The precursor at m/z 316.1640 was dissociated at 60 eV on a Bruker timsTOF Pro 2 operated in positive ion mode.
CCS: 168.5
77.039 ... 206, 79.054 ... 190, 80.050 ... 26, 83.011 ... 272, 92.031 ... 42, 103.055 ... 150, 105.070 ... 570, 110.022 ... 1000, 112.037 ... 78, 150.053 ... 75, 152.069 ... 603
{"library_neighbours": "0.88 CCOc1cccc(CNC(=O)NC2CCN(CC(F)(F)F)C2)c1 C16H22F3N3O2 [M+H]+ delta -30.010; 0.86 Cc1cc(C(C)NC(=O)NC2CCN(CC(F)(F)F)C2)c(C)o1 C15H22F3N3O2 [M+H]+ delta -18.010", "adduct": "[M+H]+", "neutral_mass": "315.1558", "formula": "C15H20F3N3O", "groups": "tertiary amine, urea, benzene ring, pyrrolidine, trifluoromethyl", "name": "1-(1-phenylethyl)-3-[1-(2,2,2-trifluoroethyl)pyrrolidin-3-yl]urea", "smiles": "c1(C(C)NC(=O)NC2CCN(CC(F)(F)F)C2)ccccc1"}
